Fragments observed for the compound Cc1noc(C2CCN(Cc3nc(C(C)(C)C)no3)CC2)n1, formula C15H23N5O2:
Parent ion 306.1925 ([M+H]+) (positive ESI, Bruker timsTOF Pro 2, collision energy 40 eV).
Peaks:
major (> 30 %): 180.1139; 137.0716. moderate (5–30 %): 96.0812; 69.0452. minor (≤ 5 %): 83.0244; 124.0767; 109.0762; 83.0605.
